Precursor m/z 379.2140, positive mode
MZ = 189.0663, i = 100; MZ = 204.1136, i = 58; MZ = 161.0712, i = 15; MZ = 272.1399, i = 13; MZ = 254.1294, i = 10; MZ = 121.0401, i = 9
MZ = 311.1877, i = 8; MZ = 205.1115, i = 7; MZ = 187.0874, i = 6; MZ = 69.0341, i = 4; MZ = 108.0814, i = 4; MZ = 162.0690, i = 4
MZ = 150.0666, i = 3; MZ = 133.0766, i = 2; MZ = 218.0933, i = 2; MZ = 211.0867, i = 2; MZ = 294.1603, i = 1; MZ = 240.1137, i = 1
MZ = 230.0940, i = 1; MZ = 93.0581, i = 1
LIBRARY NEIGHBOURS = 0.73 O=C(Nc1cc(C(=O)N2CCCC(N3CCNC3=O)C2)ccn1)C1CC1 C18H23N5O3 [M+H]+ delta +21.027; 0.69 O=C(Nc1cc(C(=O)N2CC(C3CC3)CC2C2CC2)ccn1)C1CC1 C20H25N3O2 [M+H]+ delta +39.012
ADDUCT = [M+H]+
NEUTRAL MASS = 378.2056
FORMULA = C22H26N4O2
SMILES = Cc1cccc(NC2CCN(C(=O)c3ccnc(NC(=O)C4CC4)c3)CC2)c1
INSTRUMENT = Bruker timsTOF Pro 2
COLLISION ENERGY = 40 eV
CCS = 190.8
